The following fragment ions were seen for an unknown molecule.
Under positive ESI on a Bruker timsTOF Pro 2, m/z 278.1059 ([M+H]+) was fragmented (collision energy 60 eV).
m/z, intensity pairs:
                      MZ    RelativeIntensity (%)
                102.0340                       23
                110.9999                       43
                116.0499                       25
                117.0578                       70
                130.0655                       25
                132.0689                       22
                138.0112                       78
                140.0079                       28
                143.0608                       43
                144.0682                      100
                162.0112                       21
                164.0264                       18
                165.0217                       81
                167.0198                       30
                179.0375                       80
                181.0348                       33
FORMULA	C14H16ClN3O
SMILES	C1CCN(c2cc(Cl)ccc2C#N)CCN1C(C)=O
